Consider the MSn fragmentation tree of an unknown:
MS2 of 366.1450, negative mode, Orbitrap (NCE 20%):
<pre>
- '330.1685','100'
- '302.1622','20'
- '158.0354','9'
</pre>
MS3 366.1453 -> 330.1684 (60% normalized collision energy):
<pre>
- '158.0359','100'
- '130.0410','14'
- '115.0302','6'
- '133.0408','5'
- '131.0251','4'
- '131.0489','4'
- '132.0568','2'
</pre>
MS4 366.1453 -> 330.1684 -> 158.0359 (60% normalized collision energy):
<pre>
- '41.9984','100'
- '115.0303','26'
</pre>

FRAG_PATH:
C15H21ClN7O2- -(ClH)-> C15H20N7O2-
Which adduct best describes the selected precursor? [M+Cl]-
What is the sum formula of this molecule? C15H21N7O2
Structure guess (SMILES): CC(O)CN1CCN(C(=O)Nc2ccc(-n3cnnn3)cc2)CC1
